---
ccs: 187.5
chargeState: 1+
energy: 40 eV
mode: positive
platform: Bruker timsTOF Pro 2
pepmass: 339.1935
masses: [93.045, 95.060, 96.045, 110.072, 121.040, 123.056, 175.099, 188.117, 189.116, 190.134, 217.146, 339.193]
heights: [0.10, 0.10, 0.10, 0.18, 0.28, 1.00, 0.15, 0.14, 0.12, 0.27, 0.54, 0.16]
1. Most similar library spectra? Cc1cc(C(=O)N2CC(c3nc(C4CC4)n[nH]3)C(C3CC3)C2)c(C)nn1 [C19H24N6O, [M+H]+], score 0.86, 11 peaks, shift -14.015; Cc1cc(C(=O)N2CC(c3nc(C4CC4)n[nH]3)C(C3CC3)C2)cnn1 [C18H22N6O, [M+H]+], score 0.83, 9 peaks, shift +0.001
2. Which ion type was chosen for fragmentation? [M+H]+
3. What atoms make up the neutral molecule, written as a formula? C18H22N6O
4. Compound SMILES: Cc1nnccc1C(=O)N1CC(c2nc(C3CC3)n[nH]2)C(C2CC2)C1
